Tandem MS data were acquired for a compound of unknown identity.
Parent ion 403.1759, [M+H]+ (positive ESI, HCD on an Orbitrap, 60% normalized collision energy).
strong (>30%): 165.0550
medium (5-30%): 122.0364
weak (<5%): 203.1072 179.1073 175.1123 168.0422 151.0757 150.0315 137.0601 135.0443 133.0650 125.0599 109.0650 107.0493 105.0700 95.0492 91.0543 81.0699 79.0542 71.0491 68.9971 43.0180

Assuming [M+H]+, subtracting the adduct gives 403.1759 - 1.0073 = 402.1686 Da for the neutral.
Accurate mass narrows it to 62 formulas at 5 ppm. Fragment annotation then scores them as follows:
C15H26N6O5S +0.2 ppm, 100%
C19H27FO8 -0.9 ppm, 100%
C22H26O7 +1.9 ppm, 100%
C20H28F2O4S +2.5 ppm, 100%
Fragment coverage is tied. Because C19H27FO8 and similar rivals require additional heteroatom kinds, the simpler C22H26O7 is chosen (+1.9 ppm; RDBE 10).
Diagnostic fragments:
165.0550 C9H9O3+, loss of C13H18O4
150.0315 C8H6O3+, loss of C14H21O4
122.0364 C7H6O2+, loss of C15H21O5
107.0493 C7H7O+, loss of C15H20O6
105.0700 C8H9+, loss of C14H18O7
71.0491 C4H7O+, loss of C18H20O6
Here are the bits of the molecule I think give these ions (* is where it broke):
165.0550 *C(=O)c1c(C)cc(OC)cc1O
107.0493 *c1cc(C)c(*)c(O)c1
Name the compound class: Azaphilones
Best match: c1c(OC)cc(O)c(C(=O)OC2CC3=C(COC(CCC)=C3)C(=O)C2(C)O)c1C [C22H26O7]
